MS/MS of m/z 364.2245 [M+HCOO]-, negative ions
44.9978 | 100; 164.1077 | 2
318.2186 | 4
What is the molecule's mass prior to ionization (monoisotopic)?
319.2260
Elemental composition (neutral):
C18H29N3O2
Any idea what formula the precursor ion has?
C19H30N3O4-
Fragment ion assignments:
318.2186 C18H28N3O2-
Neutral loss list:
CH2O2 (formic acid from the adduct) to 318.2186
From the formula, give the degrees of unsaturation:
6
Can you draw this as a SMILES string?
CCCCOc1ccc(NC(=O)NCC2CCN(C)CC2)cc1
Instrument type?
Orbitrap ID-X
CE:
20% (normalized)
